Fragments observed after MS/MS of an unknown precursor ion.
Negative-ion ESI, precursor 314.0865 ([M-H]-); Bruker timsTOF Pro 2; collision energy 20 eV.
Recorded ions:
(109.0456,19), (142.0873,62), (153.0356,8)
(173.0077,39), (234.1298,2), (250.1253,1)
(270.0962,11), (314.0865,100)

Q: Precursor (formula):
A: C14H17FNO4S-
Q: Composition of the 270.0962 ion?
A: C13H17FNO2S-
Q: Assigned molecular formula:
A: C14H18FNO4S
Q: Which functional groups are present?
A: carboxylic acid; sulfonamide; benzene ring; piperidine; aryl fluoride
Q: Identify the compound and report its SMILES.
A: c1cc(F)cc(CS(=O)(=O)N2CCCC(C)C2C(=O)O)c1
Q: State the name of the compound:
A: 1-[(3-fluorophenyl)methanesulfonyl]-3-methylpiperidine-2-carboxylic acid
